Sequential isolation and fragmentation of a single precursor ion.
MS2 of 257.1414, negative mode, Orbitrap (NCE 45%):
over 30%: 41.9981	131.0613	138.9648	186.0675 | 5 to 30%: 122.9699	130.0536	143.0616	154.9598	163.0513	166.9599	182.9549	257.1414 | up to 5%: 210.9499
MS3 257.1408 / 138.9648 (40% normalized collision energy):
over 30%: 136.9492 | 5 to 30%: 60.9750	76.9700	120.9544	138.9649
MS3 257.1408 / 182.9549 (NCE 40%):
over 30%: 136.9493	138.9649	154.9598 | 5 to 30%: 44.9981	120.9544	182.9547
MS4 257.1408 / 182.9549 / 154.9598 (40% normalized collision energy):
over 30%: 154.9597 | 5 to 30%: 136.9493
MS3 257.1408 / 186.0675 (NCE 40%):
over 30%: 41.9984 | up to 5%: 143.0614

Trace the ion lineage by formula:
C14H17N4O-, minus C4H9N gives C10H8N3O-
Give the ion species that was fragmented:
[M-H]-
What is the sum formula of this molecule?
C14H18N4O
Canonical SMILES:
O=C(NCCc1ccc2cn[nH]c2c1)N1CCCC1
